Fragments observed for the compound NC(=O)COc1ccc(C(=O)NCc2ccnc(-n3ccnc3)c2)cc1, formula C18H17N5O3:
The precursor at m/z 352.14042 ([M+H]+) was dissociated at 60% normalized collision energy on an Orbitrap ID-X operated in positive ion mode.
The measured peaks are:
69.04476 6.8 (C3H5N2+); 121.02854 55.8 (C7H5O2+); 145.06364 11.9 (C8H7N3+); 146.07149 4.0 (C8H8N3+); 159.07936 6.5; 173.08246 100.0 (C9H9N4+); 174.09030 31.4; 294.11182 3.9
